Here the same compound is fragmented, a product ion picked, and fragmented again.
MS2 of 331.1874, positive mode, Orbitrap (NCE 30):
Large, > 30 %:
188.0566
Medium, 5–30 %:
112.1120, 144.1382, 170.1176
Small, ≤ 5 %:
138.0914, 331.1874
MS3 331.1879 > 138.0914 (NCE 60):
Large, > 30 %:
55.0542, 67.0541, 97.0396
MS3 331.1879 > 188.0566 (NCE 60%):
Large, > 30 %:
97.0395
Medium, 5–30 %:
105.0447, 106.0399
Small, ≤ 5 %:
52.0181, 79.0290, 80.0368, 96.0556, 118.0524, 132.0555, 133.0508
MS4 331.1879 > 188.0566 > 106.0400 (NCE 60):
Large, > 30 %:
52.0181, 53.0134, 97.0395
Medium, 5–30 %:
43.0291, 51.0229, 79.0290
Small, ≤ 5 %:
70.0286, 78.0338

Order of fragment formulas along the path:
C16H23N6O2+ -(C8H11N5O)-> C8H12NO+
C16H23N6O2+ -(C8H17NO)-> C8H6N5O+
Ionized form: [M+H]+
Molecular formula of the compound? C16H22N6O2
Best-matching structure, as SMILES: COCC1(C)CCN(C(=O)Nc2cnn(-c3ncccn3)c2)CC1
